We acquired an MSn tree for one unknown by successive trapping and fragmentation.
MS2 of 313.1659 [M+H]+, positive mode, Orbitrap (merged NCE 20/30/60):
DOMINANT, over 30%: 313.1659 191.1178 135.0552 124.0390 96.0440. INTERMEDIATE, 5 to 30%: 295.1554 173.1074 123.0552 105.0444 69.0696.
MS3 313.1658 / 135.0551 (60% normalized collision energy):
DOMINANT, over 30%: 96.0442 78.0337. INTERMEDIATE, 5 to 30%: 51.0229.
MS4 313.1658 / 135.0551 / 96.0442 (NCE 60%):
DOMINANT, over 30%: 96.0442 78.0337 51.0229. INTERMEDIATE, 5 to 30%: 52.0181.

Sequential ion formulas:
C17H21N4O2+, minus C10H14N2O gives C7H7N2O+, minus C2HN gives C5H6NO+
{"formula": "C17H20N4O2", "smiles": "O=C(NCCCCCNC(=O)c1ccccn1)c1ccccn1"}
